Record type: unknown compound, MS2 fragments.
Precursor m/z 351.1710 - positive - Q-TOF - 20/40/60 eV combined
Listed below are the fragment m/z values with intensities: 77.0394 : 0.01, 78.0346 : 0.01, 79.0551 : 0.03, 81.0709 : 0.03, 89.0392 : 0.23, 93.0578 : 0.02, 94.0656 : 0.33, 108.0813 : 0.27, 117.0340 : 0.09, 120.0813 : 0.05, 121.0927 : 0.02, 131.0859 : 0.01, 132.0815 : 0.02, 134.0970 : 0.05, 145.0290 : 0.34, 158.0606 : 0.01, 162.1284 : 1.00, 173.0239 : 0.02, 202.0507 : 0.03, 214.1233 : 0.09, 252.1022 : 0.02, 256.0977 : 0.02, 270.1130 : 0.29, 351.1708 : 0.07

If [M+H]+ is correct, the neutral compound is 351.1710 - 1.0073 = 350.1637 Da.
Filtering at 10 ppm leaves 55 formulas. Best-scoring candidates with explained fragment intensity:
C18H23FN2O4 -1.3 ppm, 85%
C21H22N2O3 +1.9 ppm, 96%
C16H23ClN6O +4.4 ppm, 83%
C15H23N6O2P +4.9 ppm, 96%
C14H19FN8O2 +6.3 ppm, 84%
Tied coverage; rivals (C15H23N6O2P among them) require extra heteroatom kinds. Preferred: C21H22N2O3, +1.9 ppm, RDBE 12.
Working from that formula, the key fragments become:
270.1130 C16H16NO3+, loss of C5H7N
214.1233 C14H16NO+, loss of C7H7NO2
162.1284 C11H16N+, loss of C10H7NO3
145.0290 C9H5O2+, loss of C12H18N2O
108.0813 C7H10N+, loss of C14H13NO3
94.0656 C6H8N+, loss of C15H15NO3
89.0392 C7H5+, loss of C14H18N2O3
ID: Cn1cccc1C1CCCCCN1C(=O)c1cc2ccccc2c(=O)o1  FORMULA: C21H22N2O3
